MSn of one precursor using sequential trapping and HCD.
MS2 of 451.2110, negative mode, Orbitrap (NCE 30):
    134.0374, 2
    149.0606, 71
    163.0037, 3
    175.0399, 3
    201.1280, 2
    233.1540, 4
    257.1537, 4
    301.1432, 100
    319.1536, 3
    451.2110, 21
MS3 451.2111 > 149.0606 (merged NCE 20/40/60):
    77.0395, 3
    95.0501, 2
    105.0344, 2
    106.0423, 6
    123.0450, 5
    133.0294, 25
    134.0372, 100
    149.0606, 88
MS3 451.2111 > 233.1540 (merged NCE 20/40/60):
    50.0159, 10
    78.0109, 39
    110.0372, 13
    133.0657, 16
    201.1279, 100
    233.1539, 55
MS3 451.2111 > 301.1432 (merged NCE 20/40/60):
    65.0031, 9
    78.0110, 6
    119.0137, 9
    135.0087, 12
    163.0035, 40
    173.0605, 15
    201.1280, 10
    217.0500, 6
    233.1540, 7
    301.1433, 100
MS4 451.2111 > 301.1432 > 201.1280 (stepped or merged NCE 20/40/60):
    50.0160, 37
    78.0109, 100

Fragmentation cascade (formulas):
C27H31O6- -(C18H22O4)-> C9H9O2-
C27H31O6- -(C12H10O4)-> C15H21O2-
C27H31O6- -(C9H10O2)-> C18H21O4- -(C4H4O3)-> C14H17O-
1. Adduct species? [M-H]-
2. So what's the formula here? C27H32O6
3. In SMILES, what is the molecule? C=C(C)C(CC=C(C)C)Cc1c(O)cc(OC)c2c1OC(c1ccc(O)cc1OC)CC2=O
4. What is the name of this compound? (2S)-2'-methoxykurarinone
5. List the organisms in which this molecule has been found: Sophora flavescens, Megaselia flavescens
